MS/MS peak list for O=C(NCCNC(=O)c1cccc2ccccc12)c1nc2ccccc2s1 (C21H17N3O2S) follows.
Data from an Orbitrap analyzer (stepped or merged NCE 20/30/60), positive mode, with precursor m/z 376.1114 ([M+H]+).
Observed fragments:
strong (30-100%) at m/z 155.0489.
medium (5-30%) at m/z 145.0644, 155.0603, 204.0590.
weak (0-5%) at m/z 205.0430, 376.1115.
